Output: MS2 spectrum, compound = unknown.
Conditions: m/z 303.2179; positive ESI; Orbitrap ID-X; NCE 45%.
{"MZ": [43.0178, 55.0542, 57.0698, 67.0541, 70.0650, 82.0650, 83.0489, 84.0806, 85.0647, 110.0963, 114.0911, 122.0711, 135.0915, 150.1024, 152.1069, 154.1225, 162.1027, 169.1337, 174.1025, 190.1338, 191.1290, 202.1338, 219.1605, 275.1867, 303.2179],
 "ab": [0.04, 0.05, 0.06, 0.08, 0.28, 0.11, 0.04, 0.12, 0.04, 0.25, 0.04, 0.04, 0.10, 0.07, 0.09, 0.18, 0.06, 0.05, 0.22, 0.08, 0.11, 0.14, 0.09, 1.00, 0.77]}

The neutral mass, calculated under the [M+H]+ assumption, is 303.2179 - 1.0073 = 302.2106 Da.
6 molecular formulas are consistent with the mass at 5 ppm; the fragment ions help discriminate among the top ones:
C17H26N4O -0.1 ppm, 100%
C17H34S2 +1.4 ppm, 6%
C14H27FN4O2 -3.9 ppm, 43%
C16H30O5 +4.3 ppm, 9%
C10H23FN10 +5.0 ppm, 44%
The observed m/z 154.1225 matches C9H16NO+, which is contained in C17H26N4O and absent from C10H23FN10.
best_formula=C17H26N4O ppm_error=-0.1 rdbe=7
Taking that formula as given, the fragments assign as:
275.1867 C15H23N4O+, loss of ethylene (C2H4)
202.1338 C12H16N3+, loss of C5H11NO
174.1025 C10H12N3+, loss of C7H15NO
154.1225 C9H16NO+, loss of C8H11N3
110.0963 C7H12N+, loss of C10H15N3O
84.0806 C5H10N+, loss of C12H17N3O
70.0650 C4H8N+, loss of C13H19N3O; pyrrolinium (proline/pyrrolidine immonium)
Fragmentation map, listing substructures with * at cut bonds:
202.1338 *CCC(C*)Nc1cc(C2CCC2)ncn1
154.1225 *C1CCN(C2CCOCC2)C1
70.0650 *C1CCN(*)C1
Correct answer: c1nc(NC2CCN(C3CCOCC3)C2)cc(C2CCC2)n1 with formula C17H26N4O
